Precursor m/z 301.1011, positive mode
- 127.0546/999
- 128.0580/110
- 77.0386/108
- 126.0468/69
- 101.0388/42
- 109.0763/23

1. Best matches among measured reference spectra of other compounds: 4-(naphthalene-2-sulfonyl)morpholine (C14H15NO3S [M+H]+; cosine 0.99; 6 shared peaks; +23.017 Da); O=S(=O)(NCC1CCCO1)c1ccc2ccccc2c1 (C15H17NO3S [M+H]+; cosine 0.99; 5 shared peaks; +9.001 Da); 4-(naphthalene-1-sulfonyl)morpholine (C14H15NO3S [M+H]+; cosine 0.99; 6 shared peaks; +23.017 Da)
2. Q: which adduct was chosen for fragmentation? [M+H]+
3. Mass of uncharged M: 300.0932
4. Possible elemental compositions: C16H13F5 (+0.3 ppm), C8H18ClFN6OS (+1.0 ppm), C16H16N2O2S (+1.9 ppm), C13H14F2N2O4 (+5.5 ppm); 48 CHNOPSFCl formulas within 10 ppm
5. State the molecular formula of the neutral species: C16H16N2O2S
6. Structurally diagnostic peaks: 77.0386 = phenyl
7. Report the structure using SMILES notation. Cc1nn(S(=O)(=O)c2ccc3ccccc3c2)c(C)c1C
8. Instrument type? Bruker timsTOF Pro 2
9. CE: 60 eV
10. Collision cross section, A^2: 166.6
